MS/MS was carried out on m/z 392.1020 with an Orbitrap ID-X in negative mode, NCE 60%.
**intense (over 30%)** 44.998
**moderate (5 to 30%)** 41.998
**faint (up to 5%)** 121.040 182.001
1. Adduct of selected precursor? [M+HCOO]-
2. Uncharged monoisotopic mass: 347.1037
3. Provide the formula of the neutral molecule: C17H18ClN3O3
4. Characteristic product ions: 41.998 = cyanate
5. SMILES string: CCOc1ccc(C(=O)NCCNC(=O)c2ccccn2)cc1Cl
